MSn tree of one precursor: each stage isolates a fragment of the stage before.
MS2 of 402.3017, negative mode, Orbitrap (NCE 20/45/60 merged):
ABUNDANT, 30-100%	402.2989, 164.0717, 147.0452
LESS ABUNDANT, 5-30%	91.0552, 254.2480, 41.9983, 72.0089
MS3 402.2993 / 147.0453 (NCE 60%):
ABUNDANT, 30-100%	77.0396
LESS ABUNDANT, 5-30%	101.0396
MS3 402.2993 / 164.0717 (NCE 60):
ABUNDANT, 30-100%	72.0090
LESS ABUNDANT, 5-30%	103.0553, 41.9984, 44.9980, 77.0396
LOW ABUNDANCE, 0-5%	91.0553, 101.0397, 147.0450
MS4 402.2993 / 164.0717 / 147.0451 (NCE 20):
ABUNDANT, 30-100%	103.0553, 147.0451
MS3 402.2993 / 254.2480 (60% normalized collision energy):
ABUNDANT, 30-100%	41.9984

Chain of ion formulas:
C25H40NO3-, minus C16H33NO gives C9H7O2-
C25H40NO3-, minus C16H30O gives C9H10NO2-, minus H3N gives C9H7O2-
C25H40NO3-, minus C9H8O2 gives C16H32NO-
Precursor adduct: [M-H]-. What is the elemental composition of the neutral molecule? C25H41NO3. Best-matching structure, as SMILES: CC(C)CCCCCCCCCCCCC(=O)NC(Cc1ccccc1)C(=O)O.
